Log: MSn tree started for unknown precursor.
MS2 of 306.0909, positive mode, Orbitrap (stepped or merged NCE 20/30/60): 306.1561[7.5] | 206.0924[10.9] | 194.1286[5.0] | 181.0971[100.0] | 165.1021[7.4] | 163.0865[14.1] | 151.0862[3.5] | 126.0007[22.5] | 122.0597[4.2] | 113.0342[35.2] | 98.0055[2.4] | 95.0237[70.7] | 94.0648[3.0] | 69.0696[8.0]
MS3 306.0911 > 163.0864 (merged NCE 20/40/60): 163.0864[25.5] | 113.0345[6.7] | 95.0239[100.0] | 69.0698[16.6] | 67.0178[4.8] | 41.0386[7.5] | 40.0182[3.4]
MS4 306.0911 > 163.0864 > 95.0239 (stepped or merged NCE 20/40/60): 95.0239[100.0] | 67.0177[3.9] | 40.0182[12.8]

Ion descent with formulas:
C14H16N3O3S+ -(C5H5NO2S)-> C9H11N2O+ -(C5H8)-> C4H3N2O+
adduct	[M+H]+
formula	C14H15N3O3S
smiles	C1CCC(n2ccc(C(=O)Nc3cc(C(=O)O)cs3)n2)C1
name	5-(1-cyclopentyl-1H-pyrazole-3-amido)thiophene-3-carboxylic acid
